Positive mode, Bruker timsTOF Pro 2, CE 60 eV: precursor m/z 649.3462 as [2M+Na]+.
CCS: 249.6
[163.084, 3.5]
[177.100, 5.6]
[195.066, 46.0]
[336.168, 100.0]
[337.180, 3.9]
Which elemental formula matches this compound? C18H23N3O2
State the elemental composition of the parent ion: C36H46N6NaO4+
Hydrogen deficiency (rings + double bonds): 9
Top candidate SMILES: Cc1ccc(-c2cc(CN3CCNC(=O)C3C(C)C)on2)cc1
